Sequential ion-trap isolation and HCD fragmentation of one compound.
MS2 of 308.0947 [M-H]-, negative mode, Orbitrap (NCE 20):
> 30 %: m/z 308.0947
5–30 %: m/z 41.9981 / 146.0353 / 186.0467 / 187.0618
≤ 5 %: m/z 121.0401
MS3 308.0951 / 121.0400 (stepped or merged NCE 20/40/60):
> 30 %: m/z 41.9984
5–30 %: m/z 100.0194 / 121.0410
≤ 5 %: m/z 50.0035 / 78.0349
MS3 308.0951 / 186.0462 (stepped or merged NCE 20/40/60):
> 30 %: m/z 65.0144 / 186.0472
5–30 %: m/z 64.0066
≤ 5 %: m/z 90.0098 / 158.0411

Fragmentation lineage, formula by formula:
C16H11FN5O-, minus C10H6FN3 gives C6H5N2O-
C16H11FN5O-, minus C6H6N2O gives C10H5FN3-
{"formula": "C16H12FN5O", "smiles": "O=C(NN=Cc1cn[nH]c1-c1ccc(F)cc1)c1ccncc1"}
